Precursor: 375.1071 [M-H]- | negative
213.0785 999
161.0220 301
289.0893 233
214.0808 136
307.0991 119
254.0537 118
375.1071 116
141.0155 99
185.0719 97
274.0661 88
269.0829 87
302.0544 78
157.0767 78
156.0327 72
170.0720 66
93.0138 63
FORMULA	C18H15F3N4O2
PRECURSOR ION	C18H14F3N4O2-
FRAGMENTS	289.0893 C17H10FN4-, 213.0785 C11H9N4O-, 161.0220 C7H4F3O-
GROUPS	amide; benzene ring; aryl fluoride
SMILES	CCc1n[nH]c(-c2ccccc2NC(=O)c2ccc(OC(F)F)c(F)c2)n1
NAME	4-(difluoromethoxy)-N-[2-(3-ethyl-1H-1,2,4-triazol-5-yl)phenyl]-3-fluorobenzamide
INSTRUMENT	Bruker timsTOF Pro 2
COLLISION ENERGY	40 eV
CCS	185.3
